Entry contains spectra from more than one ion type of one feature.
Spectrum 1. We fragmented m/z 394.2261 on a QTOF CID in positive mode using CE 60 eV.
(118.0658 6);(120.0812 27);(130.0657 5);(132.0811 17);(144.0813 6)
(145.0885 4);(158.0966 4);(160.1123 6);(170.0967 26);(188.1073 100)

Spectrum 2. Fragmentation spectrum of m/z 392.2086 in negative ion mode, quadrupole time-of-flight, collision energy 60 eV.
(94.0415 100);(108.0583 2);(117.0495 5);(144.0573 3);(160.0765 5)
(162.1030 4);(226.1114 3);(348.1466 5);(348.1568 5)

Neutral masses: 393.2188 from 394.2261 as [M+H]+; 393.2159 from 392.2086 as [M-H]-.
Formula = C22H27N5O2
Fragments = from the [M-H]- precursor, 348.1568 C20H20N4O2-, 348.1466 C19H18N5O2-, 162.1030 C9H12N3-, 160.0765 C10H10NO-, 94.0415 C4H4N3-
Smiles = CC(NC(=O)C1CCN(c2cnccn2)CC1)c1ccc(N2CCCC2=O)cc1
